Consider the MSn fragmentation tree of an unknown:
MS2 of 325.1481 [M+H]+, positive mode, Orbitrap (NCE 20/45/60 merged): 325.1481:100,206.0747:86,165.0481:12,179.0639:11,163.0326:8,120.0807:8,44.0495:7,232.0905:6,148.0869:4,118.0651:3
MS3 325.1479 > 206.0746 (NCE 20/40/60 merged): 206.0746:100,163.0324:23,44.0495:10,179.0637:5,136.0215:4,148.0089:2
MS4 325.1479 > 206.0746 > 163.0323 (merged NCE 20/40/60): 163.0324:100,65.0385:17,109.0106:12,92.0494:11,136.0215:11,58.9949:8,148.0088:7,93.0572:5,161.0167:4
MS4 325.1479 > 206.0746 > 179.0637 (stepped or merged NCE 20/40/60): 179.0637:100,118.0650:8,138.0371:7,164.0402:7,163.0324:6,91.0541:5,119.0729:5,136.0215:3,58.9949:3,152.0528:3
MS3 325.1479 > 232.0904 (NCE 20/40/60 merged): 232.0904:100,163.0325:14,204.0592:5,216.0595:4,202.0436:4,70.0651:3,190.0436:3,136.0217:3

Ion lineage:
C18H21N4S+ -(C8H9N)-> C10H12N3S+ -(C2H5N)-> C8H7N2S+
C18H21N4S+ -(C8H9N)-> C10H12N3S+ -(CHN)-> C9H11N2S+
C18H21N4S+ -(C6H7N)-> C12H14N3S+
1. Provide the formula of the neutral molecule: C18H20N4S
2. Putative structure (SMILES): Cc1sc2ncnc(N3CCN(c4ccccc4)CC3)c2c1C
